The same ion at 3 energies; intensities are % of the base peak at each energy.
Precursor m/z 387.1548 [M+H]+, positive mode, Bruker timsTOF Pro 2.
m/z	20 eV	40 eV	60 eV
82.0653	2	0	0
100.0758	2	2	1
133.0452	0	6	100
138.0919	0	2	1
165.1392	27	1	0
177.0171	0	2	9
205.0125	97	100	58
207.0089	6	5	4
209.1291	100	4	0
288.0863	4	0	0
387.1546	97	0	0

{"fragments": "209.1291 C11H17N2O2+, 205.0125 C11H6FOS+", "formula": "C21H23FN2O2S", "smiles": "C1CCC(=O)N(C2CCN(C(=O)c3ccc(-c4ccc(F)cc4)s3)CC2)C1"}
